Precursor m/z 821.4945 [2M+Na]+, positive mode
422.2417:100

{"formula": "C23H33N3O3", "instrument": "Bruker timsTOF Pro 2", "collision_energy": "20 eV", "ccs": "283.4"}
